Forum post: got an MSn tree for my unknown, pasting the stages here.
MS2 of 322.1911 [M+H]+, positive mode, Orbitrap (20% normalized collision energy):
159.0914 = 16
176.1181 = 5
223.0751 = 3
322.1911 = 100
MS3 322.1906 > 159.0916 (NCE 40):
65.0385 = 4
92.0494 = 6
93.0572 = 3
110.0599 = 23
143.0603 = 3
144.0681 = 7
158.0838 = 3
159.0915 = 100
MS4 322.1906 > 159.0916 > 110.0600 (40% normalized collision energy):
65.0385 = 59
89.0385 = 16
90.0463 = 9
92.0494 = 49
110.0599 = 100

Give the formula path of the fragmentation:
C20H24N3O+ -(C10H13NO)-> C10H11N2+
formula	C20H23N3O
smiles	Cc1cccn2cc(CCNC(=O)CCCc3ccccc3)nc12
